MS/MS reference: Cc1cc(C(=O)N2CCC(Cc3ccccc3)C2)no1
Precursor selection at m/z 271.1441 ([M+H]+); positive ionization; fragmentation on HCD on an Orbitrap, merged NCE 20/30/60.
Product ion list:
BEGIN PEAKS
43.0177   8%
54.0337   4%
65.0383   2%
91.0539   72%
96.0442   5%
105.0695   7%
110.0234   3%
115.0539   7%
117.0696   24%
127.0499   4%
128.0617   5%
130.0774   5%
139.0500   11%
143.0853   8%
145.1009   50%
160.1119   3%
188.1068   6%
271.1441   100%
END PEAKS
